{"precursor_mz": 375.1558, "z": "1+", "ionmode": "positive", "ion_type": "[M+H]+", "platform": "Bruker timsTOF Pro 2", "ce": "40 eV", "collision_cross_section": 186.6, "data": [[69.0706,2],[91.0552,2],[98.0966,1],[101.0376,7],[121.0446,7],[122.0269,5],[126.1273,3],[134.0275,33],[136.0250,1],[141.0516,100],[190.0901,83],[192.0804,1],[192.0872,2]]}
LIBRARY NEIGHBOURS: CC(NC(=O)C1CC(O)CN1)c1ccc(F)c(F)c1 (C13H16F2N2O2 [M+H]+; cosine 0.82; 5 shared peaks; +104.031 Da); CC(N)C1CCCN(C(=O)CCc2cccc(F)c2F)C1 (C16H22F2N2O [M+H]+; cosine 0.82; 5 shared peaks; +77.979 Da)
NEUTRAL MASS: 374.1476
FORMULA: C17H24F2N2O3S
PRECURSOR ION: C17H25F2N2O3S+
RDBE: 6
SMILES: CCCCC(C(=O)NC(C)c1ccc(F)c(F)c1)N1CCCS1(=O)=O
